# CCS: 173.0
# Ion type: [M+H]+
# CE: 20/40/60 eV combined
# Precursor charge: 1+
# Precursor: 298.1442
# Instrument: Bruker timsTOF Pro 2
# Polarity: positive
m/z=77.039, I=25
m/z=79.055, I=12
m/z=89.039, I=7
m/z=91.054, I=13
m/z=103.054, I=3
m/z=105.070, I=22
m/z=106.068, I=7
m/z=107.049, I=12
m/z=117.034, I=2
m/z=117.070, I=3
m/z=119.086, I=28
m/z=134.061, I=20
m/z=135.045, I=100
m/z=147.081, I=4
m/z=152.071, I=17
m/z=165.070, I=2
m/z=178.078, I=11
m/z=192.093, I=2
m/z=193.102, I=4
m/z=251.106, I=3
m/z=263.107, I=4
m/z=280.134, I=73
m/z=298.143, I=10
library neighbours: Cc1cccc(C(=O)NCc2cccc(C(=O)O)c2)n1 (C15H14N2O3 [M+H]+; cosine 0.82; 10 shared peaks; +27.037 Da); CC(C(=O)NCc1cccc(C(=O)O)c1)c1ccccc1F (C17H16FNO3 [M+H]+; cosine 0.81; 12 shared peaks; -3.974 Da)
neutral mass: 297.1365
candidate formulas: C18H19NO3 (+1.4 ppm), C13H22F3NOS (-1.7 ppm), C16H21F2NS (+2.2 ppm), C12H24ClNO5 (+8.8 ppm), C13H25F2NS2 (-9.2 ppm); 27 CHNOPSFCl formulas within 10 ppm
formula: C18H19NO3
diagnostic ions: 91.054 = benzyl/tropylium, 77.039 = phenyl
smiles: Cc1cccc(CCC(=O)NCc2cccc(C(=O)O)c2)c1
name: 3-{[3-(3-methylphenyl)propanamido]methyl}benzoic acid
